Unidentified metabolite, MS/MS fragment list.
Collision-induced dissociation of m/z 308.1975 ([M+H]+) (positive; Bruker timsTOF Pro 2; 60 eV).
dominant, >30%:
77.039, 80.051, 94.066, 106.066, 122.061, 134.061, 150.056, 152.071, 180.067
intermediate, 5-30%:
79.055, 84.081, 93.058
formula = C16H25N3O3
groups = amide; tertiary amine
smiles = C(NC(=O)c1coc(C2CCOCC2)n1)C1(N(C)C)CCC1
